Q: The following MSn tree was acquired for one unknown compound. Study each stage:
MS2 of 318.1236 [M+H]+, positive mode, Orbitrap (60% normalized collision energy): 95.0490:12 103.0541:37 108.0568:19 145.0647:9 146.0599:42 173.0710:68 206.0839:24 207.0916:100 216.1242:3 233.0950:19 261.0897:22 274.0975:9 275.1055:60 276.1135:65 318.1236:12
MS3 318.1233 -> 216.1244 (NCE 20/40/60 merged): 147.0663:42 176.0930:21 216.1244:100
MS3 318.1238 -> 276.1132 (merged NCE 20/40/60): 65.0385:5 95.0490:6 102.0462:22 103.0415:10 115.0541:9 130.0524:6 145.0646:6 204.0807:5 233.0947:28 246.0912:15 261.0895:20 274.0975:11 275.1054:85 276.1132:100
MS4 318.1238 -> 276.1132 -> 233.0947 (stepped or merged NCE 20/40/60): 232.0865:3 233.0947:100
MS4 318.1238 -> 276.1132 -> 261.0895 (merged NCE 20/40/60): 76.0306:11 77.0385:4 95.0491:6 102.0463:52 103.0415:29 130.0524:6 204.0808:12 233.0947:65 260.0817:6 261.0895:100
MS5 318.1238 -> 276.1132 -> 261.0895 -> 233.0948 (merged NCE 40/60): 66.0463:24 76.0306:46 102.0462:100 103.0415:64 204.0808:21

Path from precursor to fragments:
C19H16N3O2+ -(C2H2O)-> C17H14N3O+ -(CH3)-> C16H11N3O+ -(CO)-> C15H11N3+
Question: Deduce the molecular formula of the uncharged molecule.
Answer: C19H15N3O2
Question: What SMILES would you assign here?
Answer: COc1cccc(-c2cc3nc(-c4ccccc4)cc(=O)n3[nH]2)c1
